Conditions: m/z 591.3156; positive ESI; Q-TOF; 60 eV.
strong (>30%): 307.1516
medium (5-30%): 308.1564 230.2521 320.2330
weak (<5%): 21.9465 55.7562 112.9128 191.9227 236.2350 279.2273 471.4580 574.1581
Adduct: [2M+Na]+
Formula: C16H20N4O
Precursor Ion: C32H40N8NaO2+
